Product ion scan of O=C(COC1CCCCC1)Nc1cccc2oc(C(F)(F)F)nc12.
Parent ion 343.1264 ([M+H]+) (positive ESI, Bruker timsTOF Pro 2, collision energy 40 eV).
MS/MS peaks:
30-100%:
203.043 213.028
5-30%:
193.021
0-5%:
83.087 183.038
Ion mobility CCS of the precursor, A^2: 176.8
